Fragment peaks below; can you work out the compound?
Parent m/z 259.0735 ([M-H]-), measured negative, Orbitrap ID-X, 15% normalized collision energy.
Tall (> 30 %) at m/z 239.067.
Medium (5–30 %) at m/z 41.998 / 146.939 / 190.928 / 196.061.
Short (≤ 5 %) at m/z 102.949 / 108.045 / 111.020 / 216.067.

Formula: C10H13FN2O5
Groups: alcohol; pyrimidine
Smiles: CC1(F)C(O)C(CO)OC1n1ccc(=O)[nH]c1=O
